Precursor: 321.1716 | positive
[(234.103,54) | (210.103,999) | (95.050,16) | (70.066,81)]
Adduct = [M+H]+
Candidate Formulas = C16H29FOS2 (-0.2 ppm), C19H20N4O (+1.9 ppm), C10H23F3N4O4 (-8.8 ppm); 30 CHNOPSFCl formulas within 10 ppm
Formula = C19H20N4O
Smiles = O=C(CC1CCCN1)Nc1ccccc1-c1nc2ccccc2[nH]1
Instrument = Bruker timsTOF Pro 2
Collision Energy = 40 eV
Ccs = 182.6
